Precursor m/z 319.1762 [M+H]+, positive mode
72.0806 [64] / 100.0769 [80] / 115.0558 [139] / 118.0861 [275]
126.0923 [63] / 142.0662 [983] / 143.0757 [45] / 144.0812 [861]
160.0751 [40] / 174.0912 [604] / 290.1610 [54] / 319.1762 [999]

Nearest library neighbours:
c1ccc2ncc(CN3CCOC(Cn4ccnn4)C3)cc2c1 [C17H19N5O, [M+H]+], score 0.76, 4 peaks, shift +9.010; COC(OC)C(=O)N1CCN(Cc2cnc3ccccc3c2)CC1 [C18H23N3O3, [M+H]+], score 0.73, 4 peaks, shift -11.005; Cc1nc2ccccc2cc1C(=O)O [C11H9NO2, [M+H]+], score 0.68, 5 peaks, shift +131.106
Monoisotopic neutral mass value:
318.1692
What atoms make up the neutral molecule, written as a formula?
C16H22N4O3
Report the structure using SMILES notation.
Cc1noc(C2CC(O)C(CNC(=O)c3ccc(C)n3C)C2)n1
MS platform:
Bruker timsTOF Pro 2
Collision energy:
20 eV
CCS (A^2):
180.9
